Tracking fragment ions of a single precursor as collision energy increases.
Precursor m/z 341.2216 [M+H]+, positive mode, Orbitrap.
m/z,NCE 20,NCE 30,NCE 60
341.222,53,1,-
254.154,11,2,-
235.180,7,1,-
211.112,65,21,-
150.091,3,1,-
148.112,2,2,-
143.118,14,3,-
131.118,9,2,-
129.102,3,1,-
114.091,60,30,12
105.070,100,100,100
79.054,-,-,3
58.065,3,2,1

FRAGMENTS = 254.154 C17H20NO+; 211.112 C15H15O+; 143.118 C7H15N2O+; 114.091 C6H12NO+; 105.070 C8H9+
FORMULA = C21H28N2O2
SMILES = Cc1ccc(COc2ccccc2CNCCN2CCOCC2)cc1
NAME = N-{2-[(4-methylbenzyl)oxy]benzyl}-2-(morpholin-4-yl)ethanamine
